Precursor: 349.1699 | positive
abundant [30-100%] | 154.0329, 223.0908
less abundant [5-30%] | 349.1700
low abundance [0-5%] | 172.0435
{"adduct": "[M+H]+", "neutral_mass": "348.1620", "formula": "C17H24N4O2S", "smiles": "COc1c(C2CCCN2C(=O)c2csc(C(C)C)n2)c(C)nn1C", "instrument": "Bruker timsTOF Pro 2", "collision_energy": "20 eV", "ccs": "185.5"}
